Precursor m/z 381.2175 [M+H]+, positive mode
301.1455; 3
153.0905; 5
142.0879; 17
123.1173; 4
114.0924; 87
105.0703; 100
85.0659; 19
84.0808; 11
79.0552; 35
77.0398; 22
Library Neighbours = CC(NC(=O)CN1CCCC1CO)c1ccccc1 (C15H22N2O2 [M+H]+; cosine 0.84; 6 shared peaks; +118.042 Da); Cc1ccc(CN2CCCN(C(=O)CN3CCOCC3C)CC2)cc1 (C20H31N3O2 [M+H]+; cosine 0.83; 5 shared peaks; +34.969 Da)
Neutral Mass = 380.2100
Formula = C23H28N2O3
Fragments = 142.0879 C7H12NO2+; 114.0924 C6H12NO+; 105.0703 C8H9+; 85.0659 C5H9O+; 84.0808 C5H10N+; 79.0552 C6H7+; 77.0398 C6H5+
Rdbe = 11
Name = N-benzyl-2-(3-hydroxy-2-oxoazepan-1-yl)-N-[(1R)-1-phenylethyl]acetamide
Smiles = CC(c1ccccc1)N(Cc1ccccc1)C(=O)CN1CCCCC(O)C1=O
Instrument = Bruker timsTOF Pro 2
Collision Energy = 60 eV
Ccs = 282.9
